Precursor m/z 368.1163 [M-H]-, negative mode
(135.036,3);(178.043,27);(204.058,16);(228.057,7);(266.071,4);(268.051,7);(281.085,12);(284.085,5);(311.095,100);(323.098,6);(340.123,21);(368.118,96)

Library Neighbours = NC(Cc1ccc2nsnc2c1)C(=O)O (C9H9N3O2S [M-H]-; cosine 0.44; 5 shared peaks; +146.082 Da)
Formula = C18H16FN5O3
Precursor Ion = C18H15FN5O3-
Fragments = 340.123 C17H15FN5O2-; 323.098 C17H12FN4O2-; 311.095 C16H12FN4O2-; 281.085 C15H10FN4O-; 204.058 C10H7FN3O-; 178.043 C8H5FN3O-
Smiles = CNC(=O)c1ncoc1C1C2CC1N(C(=O)c1cc(F)cc3[nH]cnc13)C2
Instrument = Bruker timsTOF Pro 2
Collision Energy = 20 eV
Ccs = 177.5
